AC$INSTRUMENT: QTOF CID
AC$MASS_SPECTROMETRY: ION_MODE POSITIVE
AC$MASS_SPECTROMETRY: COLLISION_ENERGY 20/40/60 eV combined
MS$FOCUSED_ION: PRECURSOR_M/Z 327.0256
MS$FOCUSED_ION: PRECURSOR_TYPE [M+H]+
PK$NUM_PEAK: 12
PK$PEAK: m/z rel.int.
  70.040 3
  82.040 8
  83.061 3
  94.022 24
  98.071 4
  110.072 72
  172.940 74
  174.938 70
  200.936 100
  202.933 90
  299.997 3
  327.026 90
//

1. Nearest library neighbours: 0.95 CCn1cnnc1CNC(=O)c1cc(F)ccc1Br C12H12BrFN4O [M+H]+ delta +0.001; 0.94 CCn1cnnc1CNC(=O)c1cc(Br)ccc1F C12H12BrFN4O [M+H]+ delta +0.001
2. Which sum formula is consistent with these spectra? C12H12BrFN4O
3. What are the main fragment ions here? 200.936 C7H3BrFO+; 172.940 C6H3BrF+; 110.072 C5H8N3+; 98.071 C4H8N3+; 94.022 C6H3F+; 82.040 C3H4N3+
4. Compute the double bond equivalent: 8
5. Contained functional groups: amide; benzene ring; aryl fluoride; aryl bromide
6. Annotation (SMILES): CCn1cnnc1CNC(=O)c1cc(F)cc(Br)c1
